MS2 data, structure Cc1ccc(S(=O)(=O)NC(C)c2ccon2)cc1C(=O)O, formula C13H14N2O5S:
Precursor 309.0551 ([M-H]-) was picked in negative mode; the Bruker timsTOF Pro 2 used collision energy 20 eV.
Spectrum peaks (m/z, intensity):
196.044 999
240.035 932
175.018 724
309.056 533
68.015 498
265.066 225
105.997 165
154.009 39
155.016 29
170.027 27
199.005 26
CCS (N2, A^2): 164.7
